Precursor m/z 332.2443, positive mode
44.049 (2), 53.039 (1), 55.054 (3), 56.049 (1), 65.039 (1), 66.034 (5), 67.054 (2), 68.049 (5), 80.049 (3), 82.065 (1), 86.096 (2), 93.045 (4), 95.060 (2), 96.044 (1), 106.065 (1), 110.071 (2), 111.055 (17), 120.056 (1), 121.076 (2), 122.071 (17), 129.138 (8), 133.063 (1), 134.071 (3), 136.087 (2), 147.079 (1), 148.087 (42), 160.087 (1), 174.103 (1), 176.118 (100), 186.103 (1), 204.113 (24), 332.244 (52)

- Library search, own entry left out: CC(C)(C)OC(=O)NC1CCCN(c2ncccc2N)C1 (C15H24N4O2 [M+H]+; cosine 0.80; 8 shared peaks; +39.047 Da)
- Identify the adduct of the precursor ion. [M+H]+
- Formula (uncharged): C18H29N5O
- Determine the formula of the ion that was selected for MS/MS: C18H30N5O+
- Inferred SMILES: C1CCN(c2nccc(C)n2)CC1C(=O)N1CCN(CCC)CC1
- Can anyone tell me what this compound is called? 4-METHYL-2-[3-(4-PROPYLPIPERAZINE-1-CARBONYL)PIPERIDIN-1-YL]PYRIMIDINE
- Instrument: Orbitrap ID-X, MSn scans merged into one pseudo-MS2
- CE: stepped or merged NCE 20/40/45/60
